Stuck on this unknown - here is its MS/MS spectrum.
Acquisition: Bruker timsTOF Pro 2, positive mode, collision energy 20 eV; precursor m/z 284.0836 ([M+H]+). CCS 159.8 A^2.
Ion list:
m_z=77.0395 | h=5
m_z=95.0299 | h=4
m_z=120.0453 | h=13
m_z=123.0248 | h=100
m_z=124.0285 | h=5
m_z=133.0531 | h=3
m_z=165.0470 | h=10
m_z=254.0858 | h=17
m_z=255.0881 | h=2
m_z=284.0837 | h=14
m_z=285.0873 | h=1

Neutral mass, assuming [M+H]+: 284.0836 - 1.0073 = 283.0763 Da.
Elemental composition C15H10FN3O2 (+2.2 ppm, RDBE 12), picked from 34 formulas within 10 ppm.
Product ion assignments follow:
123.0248 C7H4FO+, loss of C8H7N3O
95.0299 C6H4F+, loss of C9H7N3O2
We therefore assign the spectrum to O=C(Nc1nonc1-c1ccccc1)c1ccc(F)cc1, a compound of formula C15H10FN3O2.
